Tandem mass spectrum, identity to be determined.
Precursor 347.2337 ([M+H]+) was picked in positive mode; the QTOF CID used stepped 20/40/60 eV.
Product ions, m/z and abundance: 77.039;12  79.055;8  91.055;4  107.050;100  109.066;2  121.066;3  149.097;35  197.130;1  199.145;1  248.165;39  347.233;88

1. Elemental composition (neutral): C20H30N2O3
2. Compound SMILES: COC1CC(C(=O)N2CCCC2)N(Cc2ccccc2OC(C)C)C1
